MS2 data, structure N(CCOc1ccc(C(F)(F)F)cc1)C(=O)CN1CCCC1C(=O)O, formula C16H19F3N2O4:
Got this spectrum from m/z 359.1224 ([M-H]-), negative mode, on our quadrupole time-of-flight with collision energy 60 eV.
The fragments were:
mz[161.023]=100 / mz[141.016]=25 / mz[121.010]=23
